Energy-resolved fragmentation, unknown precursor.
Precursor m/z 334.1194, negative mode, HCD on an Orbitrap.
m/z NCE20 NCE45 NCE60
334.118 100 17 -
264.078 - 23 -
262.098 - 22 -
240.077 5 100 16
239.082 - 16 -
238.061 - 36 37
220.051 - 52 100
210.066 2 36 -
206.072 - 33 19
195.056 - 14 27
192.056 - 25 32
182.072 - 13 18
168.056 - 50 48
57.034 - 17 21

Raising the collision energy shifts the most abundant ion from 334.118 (C19H16N3O3-) to 220.051 (C13H6N3O-).
adduct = [M-H]-
fragments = 262.098 C16H12N3O-; 240.077 C13H10N3O2-; 239.082 C14H11N2O2-; 238.061 C13H8N3O2-; 220.051 C13H6N3O-; 210.066 C12H8N3O-; 206.072 C13H8N3-; 195.056 C12H7N2O-
formula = C19H17N3O3
smiles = Cc1ccc(CNc2ncnc3ccc(-c4ccc(CO)o4)cc23)o1
